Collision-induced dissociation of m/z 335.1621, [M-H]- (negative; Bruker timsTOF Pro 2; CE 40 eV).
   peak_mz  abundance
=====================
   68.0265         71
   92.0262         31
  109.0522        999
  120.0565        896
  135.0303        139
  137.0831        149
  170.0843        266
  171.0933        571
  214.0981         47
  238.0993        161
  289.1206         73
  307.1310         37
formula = C18H20N6O
fragments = 289.1206 C16H13N6-, 238.0993 C14H12N3O-, 171.0933 C11H11N2-, 170.0843 C11H10N2-, 137.0831 C6H9N4-, 135.0303 C5H3N4O-, 120.0565 C6H6N3-, 109.0522 C4H5N4-
smiles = Cc1c(C(=O)NC2(c3nnc[nH]3)CCC2)ccc2cnc(C3CC3)n12
